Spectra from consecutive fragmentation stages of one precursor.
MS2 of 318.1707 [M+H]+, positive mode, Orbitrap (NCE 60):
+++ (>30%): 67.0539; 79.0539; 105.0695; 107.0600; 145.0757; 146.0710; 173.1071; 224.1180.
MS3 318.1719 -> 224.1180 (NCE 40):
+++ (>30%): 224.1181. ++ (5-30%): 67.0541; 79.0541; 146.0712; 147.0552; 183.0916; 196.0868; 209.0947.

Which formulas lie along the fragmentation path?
C19H20N5+ -(C5H6N2)-> C14H14N3+
1. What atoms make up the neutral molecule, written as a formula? C19H19N5
2. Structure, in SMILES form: c1ccc2nc(N3CCC4CN(c5ccccn5)CC43)cnc2c1
3. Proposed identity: 2-[5-(pyridin-2-yl)-octahydropyrrolo[3,4-b]pyrrol-1-yl]quinoxaline
